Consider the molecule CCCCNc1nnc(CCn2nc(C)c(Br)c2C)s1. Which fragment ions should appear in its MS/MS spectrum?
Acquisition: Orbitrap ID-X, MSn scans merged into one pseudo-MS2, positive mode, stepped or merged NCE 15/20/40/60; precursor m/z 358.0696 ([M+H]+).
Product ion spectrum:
MZ  Relative  annotation
41.039  24  C3H5+
43.029  70
47.990  23
54.034  59  C3H4N+
57.070  83  C4H9+
57.975  28
59.990  25
73.011  20
75.001  167
86.006  28
111.001  51  C4H3N2S+
128.028  284  C4H6N3S+
184.090  999  C8H14N3S+
358.070  37  C13H21BrN5S+
